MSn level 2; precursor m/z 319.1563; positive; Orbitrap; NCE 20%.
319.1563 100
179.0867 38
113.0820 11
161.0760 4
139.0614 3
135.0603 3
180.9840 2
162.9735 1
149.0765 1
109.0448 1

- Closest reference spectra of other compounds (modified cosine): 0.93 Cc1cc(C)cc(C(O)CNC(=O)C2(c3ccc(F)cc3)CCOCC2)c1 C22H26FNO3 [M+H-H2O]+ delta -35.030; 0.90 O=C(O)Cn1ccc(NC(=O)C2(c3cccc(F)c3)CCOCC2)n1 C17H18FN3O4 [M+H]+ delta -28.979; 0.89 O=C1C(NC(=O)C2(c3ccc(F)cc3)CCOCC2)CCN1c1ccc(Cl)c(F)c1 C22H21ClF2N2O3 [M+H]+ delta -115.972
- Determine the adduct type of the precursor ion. [M+H]+
- Determine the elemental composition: C16H19FN4O2
- Annotated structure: C(C)n1cnnc1NC(=O)C1(c2cccc(F)c2)CCOCC1
